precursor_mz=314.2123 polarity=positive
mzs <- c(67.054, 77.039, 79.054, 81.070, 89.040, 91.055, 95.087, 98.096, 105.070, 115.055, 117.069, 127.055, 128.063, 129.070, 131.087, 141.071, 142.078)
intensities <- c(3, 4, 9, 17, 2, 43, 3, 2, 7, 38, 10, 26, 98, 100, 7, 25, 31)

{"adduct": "[M+H-H2O]+", "formula": "C20H29NO3", "groups": "amide; alcohol; benzene ring", "smiles": "C1OCCC1CC(NC(=O)CC1(O)CCCCC1)c1ccccc1", "name": "2-(1-hydroxycyclohexyl)-N-[2-(oxolan-3-yl)-1-phenylethyl]acetamide", "instrument": "Bruker timsTOF Pro 2", "collision_energy": "60 eV", "ccs": "172.8"}
